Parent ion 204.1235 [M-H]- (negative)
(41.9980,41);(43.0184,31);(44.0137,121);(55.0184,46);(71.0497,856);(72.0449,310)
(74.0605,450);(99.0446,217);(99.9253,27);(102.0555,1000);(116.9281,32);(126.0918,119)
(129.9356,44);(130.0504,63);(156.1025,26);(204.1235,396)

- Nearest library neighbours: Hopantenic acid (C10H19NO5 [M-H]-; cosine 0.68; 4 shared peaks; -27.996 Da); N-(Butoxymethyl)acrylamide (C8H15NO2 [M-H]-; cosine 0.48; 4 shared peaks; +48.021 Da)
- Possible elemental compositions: C9H19NO4 (-3.1 ppm), C10H20FNS (+3.5 ppm)
- Predicted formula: C9H19NO4
- Can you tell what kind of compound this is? Fatty amides
- SMILES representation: CC(C)(CO)C(O)C(=O)NCCCO
- Which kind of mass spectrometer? Orbitrap ID-X
- Collision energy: NCE 30%
